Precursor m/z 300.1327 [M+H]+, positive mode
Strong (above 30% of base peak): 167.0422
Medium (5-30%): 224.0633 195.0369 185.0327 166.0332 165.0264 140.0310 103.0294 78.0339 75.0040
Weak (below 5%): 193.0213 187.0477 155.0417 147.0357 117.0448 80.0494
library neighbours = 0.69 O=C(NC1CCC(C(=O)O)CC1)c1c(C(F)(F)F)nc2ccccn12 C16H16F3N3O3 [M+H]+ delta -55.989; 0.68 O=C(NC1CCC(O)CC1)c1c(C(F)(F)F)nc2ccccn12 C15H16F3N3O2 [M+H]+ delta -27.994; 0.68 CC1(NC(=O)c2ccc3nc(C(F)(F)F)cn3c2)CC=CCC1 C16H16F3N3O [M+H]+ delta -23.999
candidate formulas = C14H16F3N3O (+2.9 ppm), C13H18FN3O4 (-9.1 ppm), C11H25NO4S2 (+9.8 ppm); 32 CHNOPSFCl formulas within 10 ppm
formula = C14H16F3N3O
smiles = CN(C(=O)c1ccc2nc(C(F)(F)F)cn2c1)C(C)(C)C
name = N-tert-butyl-N-methyl-2-(trifluoromethyl)imidazo[1,2-a]pyridine-6-carboxamide
instrument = Bruker timsTOF Pro 2
collision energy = 60 eV
ccs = 170.8
